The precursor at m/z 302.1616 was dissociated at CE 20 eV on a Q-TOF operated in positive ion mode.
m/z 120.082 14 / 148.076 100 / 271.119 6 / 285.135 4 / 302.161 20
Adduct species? [M+H]+. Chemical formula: C15H19N5O2. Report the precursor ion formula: C15H20N5O2+. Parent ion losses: H3N (ammonia) to 285.135, CH5N (methylamine) to 271.119. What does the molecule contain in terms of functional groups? amide, benzene ring. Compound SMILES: CCCc1nc(C(N)=O)nn1Cc1ccc(C(=O)NC)cc1.
